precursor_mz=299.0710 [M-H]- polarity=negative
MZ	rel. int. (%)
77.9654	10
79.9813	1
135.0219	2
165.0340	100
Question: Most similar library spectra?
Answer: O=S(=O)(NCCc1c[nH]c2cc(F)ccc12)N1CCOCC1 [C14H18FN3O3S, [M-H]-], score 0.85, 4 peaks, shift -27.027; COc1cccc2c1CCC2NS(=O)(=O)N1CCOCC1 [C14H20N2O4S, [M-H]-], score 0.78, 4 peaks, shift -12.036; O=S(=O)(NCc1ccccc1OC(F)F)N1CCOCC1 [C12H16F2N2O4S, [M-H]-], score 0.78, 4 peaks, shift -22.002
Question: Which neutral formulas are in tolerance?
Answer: C12H16N2O5S (+0.9 ppm), C12H16F4O2S (-8.1 ppm), C11H17N4O2PS (-9.0 ppm); 59 CHNOPSFCl formulas within 10 ppm
Question: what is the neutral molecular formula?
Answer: C12H16N2O5S
Question: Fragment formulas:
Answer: 165.0340 C4H9N2O3S-; 77.9654 NO2S-
Question: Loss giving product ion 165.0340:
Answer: C8H6O2
Question: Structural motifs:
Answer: carboxylic acid; sulfonamide; benzene ring; morpholine
Question: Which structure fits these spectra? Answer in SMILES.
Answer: O=C(O)c1ccc(CNS(=O)(=O)N2CCOCC2)cc1
Question: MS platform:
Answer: Bruker timsTOF Pro 2
Question: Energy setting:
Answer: 40 eV
Question: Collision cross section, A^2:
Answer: 172.2
